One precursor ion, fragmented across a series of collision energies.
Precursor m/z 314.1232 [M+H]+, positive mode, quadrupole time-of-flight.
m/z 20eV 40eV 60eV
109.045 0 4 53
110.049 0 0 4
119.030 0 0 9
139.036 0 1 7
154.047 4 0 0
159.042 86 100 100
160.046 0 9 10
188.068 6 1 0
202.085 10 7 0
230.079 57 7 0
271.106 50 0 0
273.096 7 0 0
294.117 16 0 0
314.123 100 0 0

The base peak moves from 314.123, C13H15F3N5O+, at the lowest energy to 159.042, C8H6F3+, at the highest.
formula	C13H14F3N5O
smiles	O=C(Cn1nnnc1C)N(C)Cc1cccc(C(F)(F)F)c1
